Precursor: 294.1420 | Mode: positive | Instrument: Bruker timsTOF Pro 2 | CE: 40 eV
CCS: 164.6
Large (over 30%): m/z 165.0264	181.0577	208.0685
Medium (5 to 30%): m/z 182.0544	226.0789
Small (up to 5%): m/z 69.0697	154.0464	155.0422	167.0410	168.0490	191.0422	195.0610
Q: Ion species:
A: [M+H]+
Q: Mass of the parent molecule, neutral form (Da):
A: 293.1340
Q: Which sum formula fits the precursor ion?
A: C15H18F2N3O+
Q: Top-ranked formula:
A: C15H17F2N3O
Q: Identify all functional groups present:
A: alcohol, aniline nitrogen, benzene ring, aryl fluoride
Q: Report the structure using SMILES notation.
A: c1(N(CCO)C2CCCC2)cnc2cc(F)c(F)cc2n1
